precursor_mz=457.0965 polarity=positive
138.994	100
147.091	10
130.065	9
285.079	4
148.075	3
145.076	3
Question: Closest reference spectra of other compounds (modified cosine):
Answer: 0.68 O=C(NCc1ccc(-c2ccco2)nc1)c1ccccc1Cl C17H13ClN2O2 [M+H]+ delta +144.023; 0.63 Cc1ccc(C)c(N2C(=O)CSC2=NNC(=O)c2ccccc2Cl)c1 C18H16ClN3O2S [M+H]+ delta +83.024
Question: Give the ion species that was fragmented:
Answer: [M+H]+
Question: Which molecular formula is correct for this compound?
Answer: C23H21ClN2O4S
Question: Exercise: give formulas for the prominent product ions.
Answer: 147.091 C9H11N2+; 138.994 C7H4ClO+; 130.065 C9H8N+
Question: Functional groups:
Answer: amide; methoxy; aniline nitrogen; sulfonamide; benzene ring; aryl chloride
Question: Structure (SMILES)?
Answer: COc1ccc(S(=O)(=O)N2CCCc3cc(NC(=O)c4ccccc4Cl)ccc32)cc1
Question: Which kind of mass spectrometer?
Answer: Orbitrap ID-X
Question: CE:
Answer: NCE 60
